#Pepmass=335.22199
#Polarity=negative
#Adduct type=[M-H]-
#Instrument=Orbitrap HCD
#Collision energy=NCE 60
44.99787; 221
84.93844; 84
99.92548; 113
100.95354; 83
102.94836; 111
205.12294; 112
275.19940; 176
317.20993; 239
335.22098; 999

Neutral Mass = 336.2301
Precursor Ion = C20H31O4-
Fragments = 317.20993 C20H29O3-; 275.19940 C18H27O2-; 205.12294 C13H17O2-; 44.99787 CHO2-
Neutral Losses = H2O (water) to 317.20993; C2H4O2 (acetic acid) to 275.19940
Formula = C20H32O4
Rdbe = 5
Class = Lipids and lipid-like molecules > Prenol lipids > Diterpenoids
Groups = carboxylic acid
Name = Dihydroagathic acid
Smiles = C(CC(C)CC(=O)O)C1C(=C)CCC2C(C)(C(=O)O)CCCC12C
